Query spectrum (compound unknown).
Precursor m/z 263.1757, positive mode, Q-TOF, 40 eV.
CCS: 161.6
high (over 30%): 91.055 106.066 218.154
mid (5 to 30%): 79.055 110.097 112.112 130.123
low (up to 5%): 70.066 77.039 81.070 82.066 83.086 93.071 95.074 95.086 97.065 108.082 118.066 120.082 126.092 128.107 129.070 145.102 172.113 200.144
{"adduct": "[M+H]+", "formula": "C15H22N2O2", "name": "2-amino-1-[4-(1-hydroxyethyl)piperidin-1-yl]-2-phenylethan-1-one", "smiles": "CC(O)C1CCN(C(=O)C(N)c2ccccc2)CC1"}
